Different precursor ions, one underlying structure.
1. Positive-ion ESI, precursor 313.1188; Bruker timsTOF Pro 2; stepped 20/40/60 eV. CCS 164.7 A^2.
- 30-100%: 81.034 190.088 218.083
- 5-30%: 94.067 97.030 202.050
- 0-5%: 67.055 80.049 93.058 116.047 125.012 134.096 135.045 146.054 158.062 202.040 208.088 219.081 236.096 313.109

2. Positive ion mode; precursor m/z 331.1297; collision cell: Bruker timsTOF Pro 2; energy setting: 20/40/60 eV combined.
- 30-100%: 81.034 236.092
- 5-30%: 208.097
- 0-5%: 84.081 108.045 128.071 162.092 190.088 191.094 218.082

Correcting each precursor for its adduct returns 330.1221 from 313.1188 as [M+H-H2O]+; 330.1224 from 331.1297 as [M+H]+.
Which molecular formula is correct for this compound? C17H18N2O5. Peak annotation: from the [M+H-H2O]+ precursor, 218.083 C12H12NO3+, 190.088 C11H12NO2+, 97.030 C5H5O2+, 94.067 C6H8N+, 81.034 C5H5O+. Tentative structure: O=C(O)C1CCCN(C(=O)c2ccc(Cn3ccccc3=O)o2)C1.
